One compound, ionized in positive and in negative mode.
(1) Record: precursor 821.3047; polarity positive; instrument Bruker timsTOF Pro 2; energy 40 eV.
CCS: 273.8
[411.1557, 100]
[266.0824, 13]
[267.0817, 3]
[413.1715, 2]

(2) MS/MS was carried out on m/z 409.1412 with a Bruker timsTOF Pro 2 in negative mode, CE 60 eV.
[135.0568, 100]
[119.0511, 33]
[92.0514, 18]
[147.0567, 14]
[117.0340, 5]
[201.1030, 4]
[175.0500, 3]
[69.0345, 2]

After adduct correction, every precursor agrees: 410.1487 from 821.3047 as [2M+H]+; 410.1485 from 409.1412 as [M-H]-.
Formula	C22H22N2O6
Fragments	from the [2M+H]+ precursor, 411.1557 C22H23N2O6+, 266.0824 C16H12NO3+
Smiles	C1CN(C(=O)c2cccc(NC(=O)C3Cc4ccccc4O3)c2)CCC1(O)C(=O)O
